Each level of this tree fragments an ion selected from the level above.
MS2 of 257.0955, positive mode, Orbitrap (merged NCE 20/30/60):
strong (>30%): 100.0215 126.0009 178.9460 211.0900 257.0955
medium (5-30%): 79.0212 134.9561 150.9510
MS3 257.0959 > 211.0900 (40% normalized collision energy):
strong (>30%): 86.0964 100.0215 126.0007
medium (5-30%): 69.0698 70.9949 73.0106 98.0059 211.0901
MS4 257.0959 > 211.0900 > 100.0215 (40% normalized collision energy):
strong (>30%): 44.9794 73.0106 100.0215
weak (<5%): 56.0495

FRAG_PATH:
C11H17N2O3S+ -(CH2O2)-> C10H15N2OS+ -(C6H9NO)-> C4H6NS+
Question: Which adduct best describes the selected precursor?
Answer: [M+H]+
Question: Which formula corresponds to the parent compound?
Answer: C11H16N2O3S
Question: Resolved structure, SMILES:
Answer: Cc1ncsc1C(=O)NC(C(=O)O)C(C)(C)C
